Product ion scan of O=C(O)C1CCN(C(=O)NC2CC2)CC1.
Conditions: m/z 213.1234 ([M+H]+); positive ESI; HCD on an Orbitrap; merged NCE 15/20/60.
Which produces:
41.0385: 8
55.0540: 4
56.0129: 4
56.0492: 9
58.0649: 26
65.0383: 6
67.0539: 52
69.0696: 3
82.0648: 4
84.0805: 18
110.0598: 11
112.0754: 11
128.0703: 38
156.0652: 100
213.1234: 5
